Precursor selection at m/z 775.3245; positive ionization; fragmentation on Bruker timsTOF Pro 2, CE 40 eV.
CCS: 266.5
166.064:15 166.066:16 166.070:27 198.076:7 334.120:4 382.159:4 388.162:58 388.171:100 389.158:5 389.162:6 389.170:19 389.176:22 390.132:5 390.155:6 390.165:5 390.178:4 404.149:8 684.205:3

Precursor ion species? [2M+H]+
neutral_monoisotopic_mass: 387.1594
What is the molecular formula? C20H22FN3O4
Main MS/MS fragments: 334.120 C16H17FN3O4+; 166.066 C9H9FNO+
Candidate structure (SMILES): O=C(CN1CCOc2cc(F)ccc21)NC1CCN(C(=O)c2ccco2)CC1
